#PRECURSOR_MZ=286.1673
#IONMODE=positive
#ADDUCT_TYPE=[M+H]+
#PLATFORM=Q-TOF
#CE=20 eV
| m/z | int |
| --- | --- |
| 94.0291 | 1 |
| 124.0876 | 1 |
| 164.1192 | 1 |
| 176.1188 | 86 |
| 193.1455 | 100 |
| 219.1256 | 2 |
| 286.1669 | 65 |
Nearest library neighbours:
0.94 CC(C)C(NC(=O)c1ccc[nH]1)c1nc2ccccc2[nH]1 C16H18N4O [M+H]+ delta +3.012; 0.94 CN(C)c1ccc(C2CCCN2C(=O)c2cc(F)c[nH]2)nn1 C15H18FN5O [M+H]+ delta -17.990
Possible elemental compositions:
C15H19N5O (+3.7 ppm), C11H25ClFN3O2 (-6.7 ppm), C10H19F4N5 (+8.3 ppm); 14 CHNOPSFCl formulas within 10 ppm
Formula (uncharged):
C15H19N5O
Interpreted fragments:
193.1455 C10H17N4+; 176.1188 C10H14N3+
What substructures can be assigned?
amide, pyrrolidine
Can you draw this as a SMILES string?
CN(C)c1ccc(C2CCCN2C(=O)c2cc[nH]c2)nn1
Chemical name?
N,N-dimethyl-6-[1-(1H-pyrrole-3-carbonyl)pyrrolidin-2-yl]pyridazin-3-amine
